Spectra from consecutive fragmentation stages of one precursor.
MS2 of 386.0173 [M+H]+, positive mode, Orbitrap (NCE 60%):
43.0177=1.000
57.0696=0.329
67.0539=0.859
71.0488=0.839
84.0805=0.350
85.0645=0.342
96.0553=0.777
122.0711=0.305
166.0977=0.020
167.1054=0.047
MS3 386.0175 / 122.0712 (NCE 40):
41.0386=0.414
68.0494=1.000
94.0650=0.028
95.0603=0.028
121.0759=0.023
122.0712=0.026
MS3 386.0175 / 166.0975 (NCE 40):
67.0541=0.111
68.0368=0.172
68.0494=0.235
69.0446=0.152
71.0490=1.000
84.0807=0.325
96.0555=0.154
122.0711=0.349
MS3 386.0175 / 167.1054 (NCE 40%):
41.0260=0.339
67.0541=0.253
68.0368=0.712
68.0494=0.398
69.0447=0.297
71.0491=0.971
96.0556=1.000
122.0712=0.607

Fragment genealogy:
C14H17BrN3O3S+, minus C8H9BrO3S gives C6H8N3+
C14H17BrN3O3S+, minus C6H5BrO2S gives C8H12N3O+
C14H17BrN3O3S+, minus C6H4BrO2S gives C8H13N3O+
FORMULA	C14H16BrN3O3S
SMILES	O=S(=O)(Nc1cnn(CC2CCCO2)c1)c1cccc(Br)c1
